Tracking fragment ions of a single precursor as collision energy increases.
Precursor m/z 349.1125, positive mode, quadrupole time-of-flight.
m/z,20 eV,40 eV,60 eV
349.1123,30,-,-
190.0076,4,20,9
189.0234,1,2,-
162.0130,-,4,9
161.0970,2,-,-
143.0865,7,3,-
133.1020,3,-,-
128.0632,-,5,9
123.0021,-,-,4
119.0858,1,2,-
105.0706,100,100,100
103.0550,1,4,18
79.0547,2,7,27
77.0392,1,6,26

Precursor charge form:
[M+H]+
Label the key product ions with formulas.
190.0076 C8H4N3OS+; 105.0706 C8H9+; 103.0550 C8H7+; 79.0547 C6H7+; 77.0392 C6H5+
Candidate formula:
C19H16N4OS
Name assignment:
N-[(4-methylphenyl)methyl]-N-(prop-2-yn-1-yl)-2-(pyrazin-2-yl)-1,3-thiazole-4-carboxamide
Assigned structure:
C#CCN(Cc1ccc(C)cc1)C(=O)c1csc(-c2cnccn2)n1
